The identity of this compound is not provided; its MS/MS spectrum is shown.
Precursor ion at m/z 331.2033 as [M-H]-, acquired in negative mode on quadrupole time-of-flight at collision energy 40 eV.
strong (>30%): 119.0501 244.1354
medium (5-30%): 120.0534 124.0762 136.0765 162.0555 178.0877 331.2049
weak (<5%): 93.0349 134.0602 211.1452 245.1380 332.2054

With [M-H]- as the ion type, we get M = 331.2033 + 1.0073 = 332.2106.
19 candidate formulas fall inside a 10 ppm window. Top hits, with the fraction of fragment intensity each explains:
C12H28N8OS -0.3 ppm, 93%
C19H28N2O3 +1.8 ppm, 97%
C13H29N6O2P +4.9 ppm, 93%
C12H25FN8O2 +6.4 ppm, 93%
C15H24N8O +9.8 ppm, 95%
The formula C19H28N2O3 best accounts for the observed fragments, at +1.8 ppm and RDBE 7.
Formulas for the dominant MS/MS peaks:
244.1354 C15H18NO2-, loss of morpholine (C4H9NO)
178.0877 C10H12NO2-, loss of C9H15NO
162.0555 C9H8NO2-, loss of C10H19NO
136.0765 C8H10NO-, loss of C11H17NO2
124.0762 C7H10NO-, loss of C12H17NO2
119.0501 C8H7O-, loss of C11H20N2O2
Fragmentation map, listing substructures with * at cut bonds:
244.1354 *C1(CC(=O)NC(C)c2cccc(O)c2)CCCC1
178.0877 *CC(=O)NC(C)c1cccc(O)c1
162.0555 *C(=O)NC(C)c1cccc(O)c1
136.0765 *NC(C)c1cccc(O)c1
Confirmed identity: N-[(1R)-1-(3-hydroxyphenyl)ethyl]-2-[1-(morpholin-4-yl)cyclopentyl]acetamide, C19H28N2O3, CC(NC(=O)CC1(N2CCOCC2)CCCC1)c1cccc(O)c1
